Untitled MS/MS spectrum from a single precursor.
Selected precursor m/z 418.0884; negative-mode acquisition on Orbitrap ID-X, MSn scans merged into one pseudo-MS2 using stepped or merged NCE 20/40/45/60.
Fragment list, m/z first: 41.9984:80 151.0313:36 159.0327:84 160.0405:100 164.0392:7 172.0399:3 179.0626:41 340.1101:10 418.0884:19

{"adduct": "[M-H]-", "formula": "C19H18FN3O5S", "smiles": "c1c(C)ccc2c1C(=O)N(C(C)C(=O)Nc1ccc(F)c(NS(C)(=O)=O)c1)C2=O"}
